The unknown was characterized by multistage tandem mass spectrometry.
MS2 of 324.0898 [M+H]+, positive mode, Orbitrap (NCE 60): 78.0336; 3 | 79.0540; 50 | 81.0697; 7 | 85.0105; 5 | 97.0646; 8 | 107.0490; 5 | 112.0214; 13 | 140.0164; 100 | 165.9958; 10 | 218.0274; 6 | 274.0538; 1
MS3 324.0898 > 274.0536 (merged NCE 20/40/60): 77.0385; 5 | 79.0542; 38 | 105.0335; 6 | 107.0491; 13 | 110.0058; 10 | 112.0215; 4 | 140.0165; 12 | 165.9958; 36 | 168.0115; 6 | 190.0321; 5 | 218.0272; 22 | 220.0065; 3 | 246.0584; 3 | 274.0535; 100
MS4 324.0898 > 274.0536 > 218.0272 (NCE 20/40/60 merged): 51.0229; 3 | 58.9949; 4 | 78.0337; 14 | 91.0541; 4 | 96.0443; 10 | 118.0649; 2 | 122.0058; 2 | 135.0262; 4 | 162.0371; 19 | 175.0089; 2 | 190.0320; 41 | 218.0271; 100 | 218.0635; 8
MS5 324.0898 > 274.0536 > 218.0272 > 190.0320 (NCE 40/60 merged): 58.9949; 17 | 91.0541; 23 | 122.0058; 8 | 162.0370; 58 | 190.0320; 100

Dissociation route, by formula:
C15H18NO5S+ -(CH6O2)-> C14H12NO3S+ -(C3H4O)-> C11H8NO2S+ -(CO)-> C10H8NOS+
Which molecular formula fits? C15H17NO5S. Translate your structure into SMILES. COC(=O)c1cc(C)sc1NC(=O)C1CC=CCC1C(=O)O.
